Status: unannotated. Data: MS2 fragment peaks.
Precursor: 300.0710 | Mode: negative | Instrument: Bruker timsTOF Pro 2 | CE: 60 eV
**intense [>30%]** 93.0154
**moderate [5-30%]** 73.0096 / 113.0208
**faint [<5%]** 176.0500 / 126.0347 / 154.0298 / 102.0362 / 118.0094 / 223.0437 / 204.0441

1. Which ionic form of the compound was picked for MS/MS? [M-H]-
2. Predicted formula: C14H9F2N5O
3. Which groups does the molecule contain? amide, benzene ring, aryl fluoride
4. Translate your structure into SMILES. O=C(Nc1ccccc1-c1nn[nH]n1)c1cc(F)ccc1F
